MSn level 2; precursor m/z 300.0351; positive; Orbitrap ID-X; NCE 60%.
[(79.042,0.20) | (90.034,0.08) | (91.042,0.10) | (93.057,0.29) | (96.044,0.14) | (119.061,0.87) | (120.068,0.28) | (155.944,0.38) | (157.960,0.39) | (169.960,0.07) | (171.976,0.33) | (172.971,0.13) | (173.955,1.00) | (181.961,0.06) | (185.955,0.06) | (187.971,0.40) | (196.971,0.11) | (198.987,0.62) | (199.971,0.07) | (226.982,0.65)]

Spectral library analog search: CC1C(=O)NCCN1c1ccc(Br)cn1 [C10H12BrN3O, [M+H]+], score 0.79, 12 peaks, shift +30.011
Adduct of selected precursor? [M+H]+
Neutral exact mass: 299.0269
Anyone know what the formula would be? C11H14BrN3O2
Can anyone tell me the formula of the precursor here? C11H15BrN3O2+
Can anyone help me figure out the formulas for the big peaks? 226.982 C8H8BrN2O+; 198.987 C7H8BrN2+; 119.061 C7H7N2+
What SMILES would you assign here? C1C(O)CN1C(=O)c1cc(Br)cnc1N(C)C
